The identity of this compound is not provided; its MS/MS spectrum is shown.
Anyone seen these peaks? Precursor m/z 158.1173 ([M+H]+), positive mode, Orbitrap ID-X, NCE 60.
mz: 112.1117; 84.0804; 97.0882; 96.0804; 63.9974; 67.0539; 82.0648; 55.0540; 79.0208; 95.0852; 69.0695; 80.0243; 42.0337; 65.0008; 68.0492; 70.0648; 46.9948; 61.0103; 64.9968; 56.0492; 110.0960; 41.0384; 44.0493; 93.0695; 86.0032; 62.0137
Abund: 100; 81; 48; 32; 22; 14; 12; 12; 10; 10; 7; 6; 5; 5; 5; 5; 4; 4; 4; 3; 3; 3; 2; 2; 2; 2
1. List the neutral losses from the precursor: CH2O2 (formic acid (or H2O + CO)) to 112.1117, C3H6O2 (C3H6O2 (methyl acetate or propionic acid)) to 84.0804
2. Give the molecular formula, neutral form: C8H15NO2
3. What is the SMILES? C1(C(=O)O)NCCCC1(C)C
4. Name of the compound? 3,3-dimethylpiperidine-2-carboxylic Acid
